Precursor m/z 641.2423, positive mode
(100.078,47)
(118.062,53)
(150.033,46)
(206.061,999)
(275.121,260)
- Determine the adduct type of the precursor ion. [2M+H]+
- Neutral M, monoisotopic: 320.1172
- What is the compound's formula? C16H17FN2O4
- Report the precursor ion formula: C32H35F2N4O8+
- Hydrogen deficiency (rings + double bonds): 9
- Common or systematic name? 1-[2-fluoro-5-(2-oxopyrrolidin-1-yl)benzamido]cyclobutane-1-carboxylic acid
- Enter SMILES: O=C(NC1(C(=O)O)CCC1)c1cc(N2CCCC2=O)ccc1F
- MS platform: Bruker timsTOF Pro 2
- Energy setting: 60 eV
- Collision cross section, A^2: 239.7
